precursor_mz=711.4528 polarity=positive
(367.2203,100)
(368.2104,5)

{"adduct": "[2M+Na]+", "formula": "C18H28N6O", "fragments": "367.2203 C18H28N6NaO+", "rdbe": "8", "instrument": "Bruker timsTOF Pro 2", "collision_energy": "60 eV", "ccs": "267.5"}
